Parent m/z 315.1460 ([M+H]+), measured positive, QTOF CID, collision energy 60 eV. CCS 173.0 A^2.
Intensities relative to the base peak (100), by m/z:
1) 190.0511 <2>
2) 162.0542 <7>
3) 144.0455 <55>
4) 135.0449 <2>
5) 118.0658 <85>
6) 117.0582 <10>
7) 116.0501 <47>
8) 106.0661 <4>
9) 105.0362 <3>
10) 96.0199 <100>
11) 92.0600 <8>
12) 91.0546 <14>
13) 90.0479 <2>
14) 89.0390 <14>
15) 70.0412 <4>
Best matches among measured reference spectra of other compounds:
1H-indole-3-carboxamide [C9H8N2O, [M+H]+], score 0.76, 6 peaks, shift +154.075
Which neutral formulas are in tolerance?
C10H24Cl2N6O (-0.4 ppm), C16H18N4O3 (+2.7 ppm), C11H24FN2O5P (-6.2 ppm), C11H18F4N4O2 (+6.8 ppm), C16H21ClF2N2 (+8.2 ppm); 40 CHNOPSFCl formulas within 10 ppm
What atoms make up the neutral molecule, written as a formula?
C16H18N4O3
Assigned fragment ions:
144.0455 C9H6NO+, 118.0658 C8H8N+, 117.0582 C8H7N+, 116.0501 C8H6N+, 96.0199 C3H2N3O+, 91.0546 C7H7+, 89.0390 C7H5+, 70.0412 C2H4N3+
What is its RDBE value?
10
Give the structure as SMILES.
CC(C)(C)n1cnc(C(=O)N2CC(C(=O)O)c3ccccc32)n1
